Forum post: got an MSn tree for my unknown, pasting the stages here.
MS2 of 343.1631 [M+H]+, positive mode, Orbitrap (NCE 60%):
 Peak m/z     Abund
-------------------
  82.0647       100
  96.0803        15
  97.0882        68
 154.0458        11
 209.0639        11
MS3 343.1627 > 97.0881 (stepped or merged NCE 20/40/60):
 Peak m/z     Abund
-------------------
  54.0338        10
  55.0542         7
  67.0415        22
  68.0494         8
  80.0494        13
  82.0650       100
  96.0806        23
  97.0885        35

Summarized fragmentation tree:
C17H22F3N2O2+ -(C11H11F3NO2)-> C6H11N+
{"formula": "C17H21F3N2O2", "smiles": "CC1(O)CCCN(C2CCN(c3ccccc3C(F)(F)F)C2=O)C1"}
